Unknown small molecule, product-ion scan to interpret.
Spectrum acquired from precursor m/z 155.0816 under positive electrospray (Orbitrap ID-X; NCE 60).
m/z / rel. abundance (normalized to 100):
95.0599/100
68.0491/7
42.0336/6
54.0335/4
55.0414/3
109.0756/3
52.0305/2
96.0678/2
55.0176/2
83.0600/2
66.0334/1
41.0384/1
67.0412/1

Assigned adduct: [M+H]+. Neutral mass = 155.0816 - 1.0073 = 154.0743 Da.
Formula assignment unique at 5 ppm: C7H10N2O2 (err +0.6 ppm, RDBE 4).
The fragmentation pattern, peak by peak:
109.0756 C6H9N2+, loss of formic acid (or H2O + CO) (CH2O2)
95.0599 C5H7N2+, loss of acetic acid (C2H4O2)
What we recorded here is 3-(1-methyl-1H-pyrazol-5-yl)propanoic acid, with formula C7H10N2O2 and SMILES Cn1nccc1CCC(=O)O.
